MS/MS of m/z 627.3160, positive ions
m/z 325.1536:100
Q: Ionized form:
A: [2M+Na]+
Q: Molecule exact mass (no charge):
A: 302.1630
Q: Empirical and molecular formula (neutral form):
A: C17H22N2O3
Q: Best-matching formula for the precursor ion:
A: C34H44N4NaO6+
Q: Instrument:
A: Bruker timsTOF Pro 2
Q: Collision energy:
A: 40 eV
Q: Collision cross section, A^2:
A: 239.2
